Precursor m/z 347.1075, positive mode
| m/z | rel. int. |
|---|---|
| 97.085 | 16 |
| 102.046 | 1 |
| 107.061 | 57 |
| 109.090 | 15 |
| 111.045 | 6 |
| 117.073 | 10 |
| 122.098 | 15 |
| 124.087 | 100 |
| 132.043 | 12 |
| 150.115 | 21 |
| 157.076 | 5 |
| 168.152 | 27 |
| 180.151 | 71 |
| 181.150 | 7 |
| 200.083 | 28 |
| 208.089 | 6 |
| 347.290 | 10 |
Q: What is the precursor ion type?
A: [M+H]+
Q: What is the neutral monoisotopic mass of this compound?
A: 346.0999
Q: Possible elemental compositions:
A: C13H25F2O2PS2 (+0.2 ppm), C14H19FN2O5S (+1.0 ppm), C17H16ClFN4O (+1.6 ppm), C13H24ClFO5S (-4.3 ppm); 93 CHNOPSFCl formulas within 10 ppm
Q: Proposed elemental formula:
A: C14H19FN2O5S
Q: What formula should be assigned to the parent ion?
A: C14H20FN2O5S+
Q: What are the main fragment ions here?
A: 111.045 C6H7O2+
Q: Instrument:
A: Bruker timsTOF Pro 2
Q: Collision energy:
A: 40 eV
Q: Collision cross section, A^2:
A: 192.6
